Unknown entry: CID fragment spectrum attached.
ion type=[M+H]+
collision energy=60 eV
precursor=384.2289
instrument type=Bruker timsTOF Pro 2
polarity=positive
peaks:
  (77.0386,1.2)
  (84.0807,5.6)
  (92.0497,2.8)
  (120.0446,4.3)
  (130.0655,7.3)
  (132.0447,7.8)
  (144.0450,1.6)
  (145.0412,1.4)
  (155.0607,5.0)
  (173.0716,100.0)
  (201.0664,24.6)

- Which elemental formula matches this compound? C22H29N3O3
- What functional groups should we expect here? amide, benzene ring, piperidine, pyrimidine
- Annotation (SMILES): O=C(CCc1nc2ccccc2c(=O)[nH]1)N1CCC(OC2CCCCC2)CC1
